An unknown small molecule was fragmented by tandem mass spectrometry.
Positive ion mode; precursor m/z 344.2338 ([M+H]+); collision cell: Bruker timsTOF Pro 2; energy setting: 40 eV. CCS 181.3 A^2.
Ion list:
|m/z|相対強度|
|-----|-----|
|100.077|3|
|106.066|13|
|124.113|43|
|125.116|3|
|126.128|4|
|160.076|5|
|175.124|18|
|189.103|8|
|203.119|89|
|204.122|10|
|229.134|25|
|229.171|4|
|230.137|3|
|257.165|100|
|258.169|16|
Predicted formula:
C20H29N3O2
Enter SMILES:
C1CN(C2CCCN(C3CCN(c4ccccc4)C3=O)CC2)CCO1
